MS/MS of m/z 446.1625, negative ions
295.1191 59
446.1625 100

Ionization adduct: [M-H]-
Monoisotopic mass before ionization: 447.1707
Which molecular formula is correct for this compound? C24H22FN5O3
Ion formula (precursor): C24H21FN5O3-
Compute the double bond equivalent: 16
functional_groups: methoxy, urea, benzene ring, pyrazole, pyrimidine, aryl fluoride
What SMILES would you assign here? COc1ccc(-c2cc3nc4c(c(=O)n3[nH]2)CN(C(=O)NCc2cccc(F)c2)CC4)cc1
Instrument: Orbitrap ID-X
CE: NCE 20
